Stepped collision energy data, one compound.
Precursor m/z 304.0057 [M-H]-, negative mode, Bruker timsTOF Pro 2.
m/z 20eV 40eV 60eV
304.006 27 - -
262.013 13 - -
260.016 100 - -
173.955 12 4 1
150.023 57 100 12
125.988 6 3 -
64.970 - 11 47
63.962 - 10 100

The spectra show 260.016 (C10H11ClNO3S-) as the strongest signal at low energy, with 63.962 (O2S-) taking its place at high energy.
- Assign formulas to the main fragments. 260.016 C10H11ClNO3S-, 173.955 C6H3ClO2S-, 150.023 C4H8NO3S-, 64.970 HO2S-, 63.962 O2S-
- Molecular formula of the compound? C11H12ClNO5S
- Any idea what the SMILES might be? O=C(O)c1ccc(Cl)c(S(=O)(=O)N2CCOCC2)c1
